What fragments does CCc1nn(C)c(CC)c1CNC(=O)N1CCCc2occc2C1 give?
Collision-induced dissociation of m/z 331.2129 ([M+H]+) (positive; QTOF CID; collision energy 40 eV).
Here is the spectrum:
intense:
194.129	151.124	139.123
moderate:
164.071	137.108	123.092
faint:
111.092
CCS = 180.3
